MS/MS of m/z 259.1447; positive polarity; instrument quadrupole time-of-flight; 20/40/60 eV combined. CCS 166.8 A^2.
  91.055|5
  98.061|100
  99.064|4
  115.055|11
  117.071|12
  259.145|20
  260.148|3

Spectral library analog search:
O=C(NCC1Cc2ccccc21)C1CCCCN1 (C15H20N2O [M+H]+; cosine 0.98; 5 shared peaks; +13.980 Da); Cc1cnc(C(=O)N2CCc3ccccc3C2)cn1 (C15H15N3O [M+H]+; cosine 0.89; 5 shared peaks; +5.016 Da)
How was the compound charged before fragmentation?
[M+H]+
Exact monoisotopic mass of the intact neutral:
258.1368
Formulas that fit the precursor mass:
C15H18N2O2 (+2.3 ppm), C13H23O3P (-4.1 ppm), C8H15FN8O (+8.3 ppm); 13 CHNOPSFCl formulas within 10 ppm
From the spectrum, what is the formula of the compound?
C15H18N2O2
Peak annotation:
117.071 C9H9+; 115.055 C9H7+; 98.061 C5H8NO+; 91.055 C7H7+
Diagnostic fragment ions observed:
91.055 = benzyl/tropylium
Proposed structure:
CN1C(=O)CCC1C(=O)NC1Cc2ccccc2C1
